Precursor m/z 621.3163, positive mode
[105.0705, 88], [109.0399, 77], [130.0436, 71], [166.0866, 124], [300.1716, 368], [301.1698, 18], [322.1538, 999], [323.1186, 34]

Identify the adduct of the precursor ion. [2M+Na]+. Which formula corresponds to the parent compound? C17H21N3O2. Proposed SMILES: Cn1cc(C(=O)N(CCc2ccccc2)C2CCOC2)cn1. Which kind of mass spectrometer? Bruker timsTOF Pro 2. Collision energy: 60 eV. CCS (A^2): 248.4.
